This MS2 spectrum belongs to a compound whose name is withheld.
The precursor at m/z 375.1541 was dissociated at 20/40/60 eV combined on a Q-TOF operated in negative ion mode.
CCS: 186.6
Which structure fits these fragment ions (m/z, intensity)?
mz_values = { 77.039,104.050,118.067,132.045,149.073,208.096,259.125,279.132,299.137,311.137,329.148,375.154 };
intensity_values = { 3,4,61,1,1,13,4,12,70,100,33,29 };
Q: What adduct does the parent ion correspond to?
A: [M+HCOO]-
Q: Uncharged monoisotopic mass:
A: 330.1555
Q: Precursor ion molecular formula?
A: C17H22F3N2O4-
Q: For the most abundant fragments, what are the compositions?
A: 329.148 C16H20F3N2O2-; 311.137 C16H18F3N2O-; 299.137 C15H18F3N2O-; 208.096 C9H13F3NO-; 118.067 C8H8N-
Q: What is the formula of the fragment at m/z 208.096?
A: C9H13F3NO-
Q: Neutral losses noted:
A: CH2O2 (formic acid from the adduct) to 329.148
Q: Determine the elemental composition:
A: C16H21F3N2O2
Q: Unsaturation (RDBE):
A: 6
Q: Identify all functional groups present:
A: alcohol, urea, benzene ring, trifluoromethyl
Q: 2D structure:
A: c1cccc(C(CO)NC(=O)NC2CCC(C(F)(F)F)CC2)c1
